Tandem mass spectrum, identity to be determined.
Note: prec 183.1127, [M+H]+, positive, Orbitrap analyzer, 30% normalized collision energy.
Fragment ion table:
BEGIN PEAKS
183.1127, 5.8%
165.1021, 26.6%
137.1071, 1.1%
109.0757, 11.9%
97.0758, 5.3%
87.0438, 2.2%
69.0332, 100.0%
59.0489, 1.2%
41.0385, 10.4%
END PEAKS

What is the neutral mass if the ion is [M+H]+? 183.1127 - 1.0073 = 182.1054 Da.
Exam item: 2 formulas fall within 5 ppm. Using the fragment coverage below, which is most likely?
C9H14N2O2 -0.6 ppm, 100%
C4H15ClN6 +4.1 ppm, 0%
Anyone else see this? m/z 69.0332 fits C4H5O+ from C9H14N2O2 but nothing from C4H15ClN6.
best_formula=C9H14N2O2 ppm_error=-0.6 rdbe=4
Subformula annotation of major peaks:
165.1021 C9H13N2O+, loss of water (H2O)
109.0757 C6H9N2+, loss of C3H6O2 (methyl acetate or propionic acid)
97.0758 C5H9N2+, loss of C4H6O2
69.0332 C4H5O+, loss of C5H10N2O
41.0385 C3H5+, loss of C6H10N2O2
Substructure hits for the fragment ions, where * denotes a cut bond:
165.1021 *C(=O)C(C)Cn1nc(C)cc1C
109.0757 *Cn1nc(C)cc1C
97.0758 *n1nc(C)cc1C
69.0332 *CC(C)C(*)=O
Best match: Cc1cc(C)n(CC(C)C(=O)O)n1 [C9H14N2O2]
